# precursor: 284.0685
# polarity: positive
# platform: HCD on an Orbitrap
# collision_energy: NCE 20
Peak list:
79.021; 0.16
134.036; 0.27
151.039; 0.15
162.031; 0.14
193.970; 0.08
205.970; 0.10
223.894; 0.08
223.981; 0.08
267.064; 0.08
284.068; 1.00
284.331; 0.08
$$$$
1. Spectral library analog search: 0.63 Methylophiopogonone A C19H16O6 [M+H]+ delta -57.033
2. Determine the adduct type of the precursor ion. [M]+
3. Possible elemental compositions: C17H16S2 (-1.0 ppm), C16H12O5 (+2.0 ppm), C14H14F2O2S (+2.8 ppm), C9H10ClFN8 (-3.7 ppm); 19 CHNOPSFCl formulas within 5 ppm
4. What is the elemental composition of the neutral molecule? C16H12O5
5. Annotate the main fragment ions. 267.064 C16H11O4+; 162.031 C9H6O3+; 151.039 C8H7O3+; 134.036 C8H6O2+
6. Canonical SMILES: Oc1ccc2c(c1)OCC1c3cc4c(cc3OC21)OCO4
7. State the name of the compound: (-)-Maackiain
